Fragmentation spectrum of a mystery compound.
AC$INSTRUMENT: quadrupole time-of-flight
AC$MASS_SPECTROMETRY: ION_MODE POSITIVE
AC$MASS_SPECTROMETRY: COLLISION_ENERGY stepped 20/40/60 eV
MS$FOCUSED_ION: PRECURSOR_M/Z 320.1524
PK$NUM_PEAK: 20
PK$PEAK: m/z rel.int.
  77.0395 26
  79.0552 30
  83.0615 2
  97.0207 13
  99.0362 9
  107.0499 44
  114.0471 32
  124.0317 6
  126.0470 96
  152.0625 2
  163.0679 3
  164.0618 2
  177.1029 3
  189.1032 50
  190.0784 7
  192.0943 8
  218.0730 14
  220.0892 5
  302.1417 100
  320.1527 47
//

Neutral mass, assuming [M+H]+: 320.1524 - 1.0073 = 319.1451 Da.
34 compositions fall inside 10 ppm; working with C15H18FN5O2 (+2.1 ppm; RDBE 9).
Main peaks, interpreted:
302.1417 C15H17FN5O+, loss of water (H2O)
192.0943 C10H11FN3+, loss of C5H8N2O2
190.0784 C10H9FN3+, loss of C5H10N2O2
163.0679 C9H8FN2+, loss of C6H11N3O2
126.0470 C5H5FN3+, loss of C10H14N2O2
124.0317 C5H3FN3+, loss of C10H16N2O2
114.0471 C4H5FN3+, loss of C11H14N2O2
99.0362 C4H4FN2+, loss of C11H15N3O2
97.0207 C4H2FN2+, loss of C11H17N3O2
Identified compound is (1R,2R,4S)-4-(3-cyclopropyl-1,2,4-oxadiazol-5-yl)-2-{[(5-fluoropyrimidin-2-yl)amino]methyl}cyclopentan-1-ol; C15H18FN5O2; OC1CC(c2nc(C3CC3)no2)CC1CNc1ncc(F)cn1
